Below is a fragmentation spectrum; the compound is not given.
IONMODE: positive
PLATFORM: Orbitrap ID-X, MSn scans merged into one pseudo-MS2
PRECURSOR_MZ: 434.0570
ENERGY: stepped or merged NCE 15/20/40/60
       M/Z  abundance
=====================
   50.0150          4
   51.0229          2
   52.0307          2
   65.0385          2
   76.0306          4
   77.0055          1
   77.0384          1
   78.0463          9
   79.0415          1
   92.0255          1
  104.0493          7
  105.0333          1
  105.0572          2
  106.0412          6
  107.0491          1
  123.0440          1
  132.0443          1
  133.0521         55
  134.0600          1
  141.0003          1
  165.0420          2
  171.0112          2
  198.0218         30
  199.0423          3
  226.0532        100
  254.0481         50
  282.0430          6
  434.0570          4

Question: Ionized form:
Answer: [M+H]+
Question: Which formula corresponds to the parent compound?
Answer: C19H16ClN3O5S
Question: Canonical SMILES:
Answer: CCS(=O)(=O)c1ccc2c(c1)N(Cc1nc(-c3ccccc3Cl)no1)C(=O)CO2
Question: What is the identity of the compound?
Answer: 4-{[3-(2-CHLOROPHENYL)-1,2,4-OXADIAZOL-5-YL]METHYL}-6-(ETHANESULFONYL)-3,4-DIHYDRO-2H-1,4-BENZOXAZIN-3-ONE
